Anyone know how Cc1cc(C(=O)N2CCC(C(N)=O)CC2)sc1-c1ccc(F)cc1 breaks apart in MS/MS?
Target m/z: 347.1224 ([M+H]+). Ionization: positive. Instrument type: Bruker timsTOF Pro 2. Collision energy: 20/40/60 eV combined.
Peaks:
above 30% of base peak: m/z 219.029 [C12H8FOS+] / 147.061
5-30%: m/z 347.123 [C18H20FN2O2S+]
below 5%: m/z 146.053 / 127.055
Ion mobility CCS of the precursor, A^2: 185.2
